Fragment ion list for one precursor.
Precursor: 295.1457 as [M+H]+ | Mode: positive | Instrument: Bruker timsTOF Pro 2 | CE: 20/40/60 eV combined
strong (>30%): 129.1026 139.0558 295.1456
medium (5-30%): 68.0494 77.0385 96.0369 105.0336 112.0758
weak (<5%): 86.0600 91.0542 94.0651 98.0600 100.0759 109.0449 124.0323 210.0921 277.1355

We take [M+H]+, so the intact neutral weighs 295.1457 - 1.0073 = 294.1384 Da.
Got 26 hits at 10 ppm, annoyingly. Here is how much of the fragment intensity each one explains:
C15H19FN2O3 +1.5 ppm, 99%
C8H16F2N8O2 +6.8 ppm, 96%
C13H18F4N2O +9.9 ppm, 96%
The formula C15H19FN2O3 best accounts for the observed fragments, at +1.5 ppm and RDBE 7.
Key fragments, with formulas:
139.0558 C8H8FO+, loss of C7H12N2O2
129.1026 C6H13N2O+, loss of C9H7FO2
112.0758 C6H10NO+, loss of C9H10FNO2
105.0336 C7H5O+, loss of C8H15FN2O2
96.0369 C6H5F+, loss of C9H15N2O3
77.0385 C6H5+, loss of C9H15FN2O3; phenyl
68.0494 C4H6N+, loss of C11H14FNO3
Conclusion: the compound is COc1ccc(CC(=O)N2CCOC3CNCC32)cc1F, formula C15H19FN2O3.
